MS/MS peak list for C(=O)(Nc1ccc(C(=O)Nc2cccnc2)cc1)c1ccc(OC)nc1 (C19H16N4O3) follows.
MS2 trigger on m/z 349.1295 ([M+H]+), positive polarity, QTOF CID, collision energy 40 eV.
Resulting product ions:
m/z 95.013 | h 27
m/z 95.061 | h 65 | assignment C5H7N2+
m/z 96.045 | h 40 | assignment C5H6NO+
m/z 108.045 | h 35 | assignment C6H6NO+
m/z 121.033 | h 96
m/z 136.040 | h 1000 | assignment C7H6NO2+
m/z 255.077 | h 156 | assignment C14H11N2O3+
m/z 331.119 | h 24 | assignment C19H15N4O2+
m/z 349.130 | h 38 | assignment C19H17N4O3+
Ion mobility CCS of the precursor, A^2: 198.9
